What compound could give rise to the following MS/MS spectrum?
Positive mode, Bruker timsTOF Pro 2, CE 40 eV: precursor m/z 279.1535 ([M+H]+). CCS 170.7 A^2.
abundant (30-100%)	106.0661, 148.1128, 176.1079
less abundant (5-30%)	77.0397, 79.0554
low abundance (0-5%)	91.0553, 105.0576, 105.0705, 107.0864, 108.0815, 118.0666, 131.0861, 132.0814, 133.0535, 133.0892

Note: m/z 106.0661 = C7H8N+. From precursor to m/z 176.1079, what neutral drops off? C4H9NS. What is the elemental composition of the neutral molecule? C15H22N2OS. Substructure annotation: amide; aniline nitrogen; thioether; benzene ring. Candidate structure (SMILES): Cc1ccc(C(=O)N2CCSCC2)cc1NC(C)C.
